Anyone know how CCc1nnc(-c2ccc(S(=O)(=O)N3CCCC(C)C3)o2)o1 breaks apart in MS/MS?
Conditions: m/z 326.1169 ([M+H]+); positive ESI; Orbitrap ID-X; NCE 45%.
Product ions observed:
+++ [> 30 %]: [84.080 / 94.028 / 98.096 / 165.066]
++ [5–30 %]: [44.049 / 55.054 / 56.049 / 70.065 / 83.085 / 99.104 / 135.055 / 136.112 / 137.071 / 151.050 / 164.107 / 173.021 / 227.012 / 244.039 / 256.039 / 326.118]
